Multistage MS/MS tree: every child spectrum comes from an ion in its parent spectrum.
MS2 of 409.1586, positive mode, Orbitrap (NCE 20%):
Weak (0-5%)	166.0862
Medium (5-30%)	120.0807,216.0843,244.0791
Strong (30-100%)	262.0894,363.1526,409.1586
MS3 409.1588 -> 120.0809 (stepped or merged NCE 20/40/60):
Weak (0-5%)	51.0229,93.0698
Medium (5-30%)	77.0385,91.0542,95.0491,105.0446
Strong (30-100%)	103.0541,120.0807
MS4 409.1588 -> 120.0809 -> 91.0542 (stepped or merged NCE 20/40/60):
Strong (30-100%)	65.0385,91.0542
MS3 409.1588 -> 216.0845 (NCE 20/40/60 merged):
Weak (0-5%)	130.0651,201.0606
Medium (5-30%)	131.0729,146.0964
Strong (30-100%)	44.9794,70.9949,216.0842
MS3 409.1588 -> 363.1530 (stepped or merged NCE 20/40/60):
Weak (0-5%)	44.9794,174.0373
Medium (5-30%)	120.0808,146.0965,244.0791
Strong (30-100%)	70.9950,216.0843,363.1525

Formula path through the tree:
C23H25N2O3S+ -(C15H15NO3S)-> C8H10N+ -(CH3N)-> C7H7+
C23H25N2O3S+ -(C10H11NO3)-> C13H14NS+
C23H25N2O3S+ -(CH2O2)-> C22H23N2OS+
How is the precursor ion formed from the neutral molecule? [M+H]+. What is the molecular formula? C23H24N2O3S. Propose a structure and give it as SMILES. CC(C)c1ccc(-c2nc(CC(=O)NC(Cc3ccccc3)C(=O)O)cs2)cc1.
